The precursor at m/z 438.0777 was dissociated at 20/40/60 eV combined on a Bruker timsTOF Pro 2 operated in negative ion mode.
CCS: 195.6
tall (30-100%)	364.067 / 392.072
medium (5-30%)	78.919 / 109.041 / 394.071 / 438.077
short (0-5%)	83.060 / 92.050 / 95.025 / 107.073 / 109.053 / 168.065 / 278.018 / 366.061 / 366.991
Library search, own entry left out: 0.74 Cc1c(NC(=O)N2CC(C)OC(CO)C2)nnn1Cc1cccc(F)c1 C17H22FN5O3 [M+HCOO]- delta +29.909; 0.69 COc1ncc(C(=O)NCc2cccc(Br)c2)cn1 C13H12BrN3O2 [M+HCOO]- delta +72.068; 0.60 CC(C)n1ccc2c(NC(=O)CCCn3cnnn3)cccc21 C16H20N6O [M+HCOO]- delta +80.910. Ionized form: [M+HCOO]-. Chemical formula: C16H20BrN5O2. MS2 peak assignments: 392.072 C16H19BrN5O2-, 109.041 C5H5N2O-, 78.919 Br-. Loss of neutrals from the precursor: CH2O2 (formic acid from the adduct) to 392.072. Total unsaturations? 9. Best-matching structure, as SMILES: NCCn1cc(C(=O)NC2(c3ccc(Br)cc3)CCOCC2)nn1. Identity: 1-(2-aminoethyl)-N-[4-(4-bromophenyl)oxan-4-yl]-1H-1,2,3-triazole-4-carboxamide.
